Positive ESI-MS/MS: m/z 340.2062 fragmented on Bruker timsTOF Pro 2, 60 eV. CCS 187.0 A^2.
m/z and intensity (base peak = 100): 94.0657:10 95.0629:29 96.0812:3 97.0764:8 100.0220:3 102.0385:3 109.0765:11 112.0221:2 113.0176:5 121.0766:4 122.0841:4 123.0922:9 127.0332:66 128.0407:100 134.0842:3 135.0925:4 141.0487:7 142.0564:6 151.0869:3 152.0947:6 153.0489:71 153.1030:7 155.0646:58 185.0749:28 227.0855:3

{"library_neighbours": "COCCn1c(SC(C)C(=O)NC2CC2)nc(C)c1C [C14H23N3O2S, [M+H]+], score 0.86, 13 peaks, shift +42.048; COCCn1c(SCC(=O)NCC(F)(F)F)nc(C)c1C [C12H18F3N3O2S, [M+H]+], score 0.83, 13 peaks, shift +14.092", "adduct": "[M+H]+", "neutral_mass": "339.1980", "formula": "C17H29N3O2S", "smiles": "COCCn1c(SCC(=O)NC2CCCCC2C)nc(C)c1C"}
